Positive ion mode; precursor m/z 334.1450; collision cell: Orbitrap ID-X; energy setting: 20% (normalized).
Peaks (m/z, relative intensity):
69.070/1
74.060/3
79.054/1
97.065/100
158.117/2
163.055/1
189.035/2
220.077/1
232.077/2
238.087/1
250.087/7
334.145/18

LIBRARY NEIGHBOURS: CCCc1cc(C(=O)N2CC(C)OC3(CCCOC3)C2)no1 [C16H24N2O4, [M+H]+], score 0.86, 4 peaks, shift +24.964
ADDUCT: [M+H]+
CANDIDATE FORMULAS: C18H20FNO4 (+0.3 ppm), C14H25ClN3O2P (+1.3 ppm), C12H26Cl2FN3O2 (-2.7 ppm); 24 CHNOPSFCl formulas within 5 ppm
FORMULA: C18H20FNO4
FRAGMENTS: 250.087 C13H13FNO3+, 97.065 C6H9O+
SMILES: C1N(C(=O)Cc2coc3cc(F)ccc23)CCOC12CCCOC2
NAME: 1-{1,8-dioxa-4-azaspiro[5.5]undecan-4-yl}-2-(6-fluoro-1-benzofuran-3-yl)ethan-1-one
